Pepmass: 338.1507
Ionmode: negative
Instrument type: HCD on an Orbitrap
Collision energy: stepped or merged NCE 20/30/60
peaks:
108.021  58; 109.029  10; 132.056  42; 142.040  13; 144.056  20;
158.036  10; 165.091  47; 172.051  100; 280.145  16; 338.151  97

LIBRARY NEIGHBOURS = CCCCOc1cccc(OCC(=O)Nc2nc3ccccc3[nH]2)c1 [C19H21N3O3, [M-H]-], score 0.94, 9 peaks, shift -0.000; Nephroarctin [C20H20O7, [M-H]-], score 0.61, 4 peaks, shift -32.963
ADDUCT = [M-H]-
FORMULA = C19H21N3O3
FRAGMENTS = 280.145 C17H18N3O-, 158.036 C8H4N3O-, 144.056 C8H6N3-, 142.040 C8H4N3-, 132.056 C7H6N3-
RDBE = 11
SMILES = Cc1cc(-c2ccc(OCCC(C)C)cc2)nc2cc(C(=O)O)nn12
NAME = 7-methyl-5-[4-(3-methylbutoxy)phenyl]pyrazolo[1,5-a]pyrimidine-2-carboxylic acid
